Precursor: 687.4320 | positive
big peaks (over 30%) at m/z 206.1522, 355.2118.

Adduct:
[2M+Na]+
Formula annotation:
C18H28N4O2
Fragment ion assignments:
206.1522 C11H21NNaO+
Which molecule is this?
2-(2-hydroxy-5-methylcyclohexyl)-N-[2-(pyrazin-2-yl)ethyl]pyrrolidine-1-carboxamide
Candidate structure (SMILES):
c1cncc(CCNC(=O)N2CCCC2C2CC(C)CCC2O)n1
MS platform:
Bruker timsTOF Pro 2
Energy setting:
60 eV
Collision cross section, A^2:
253.4
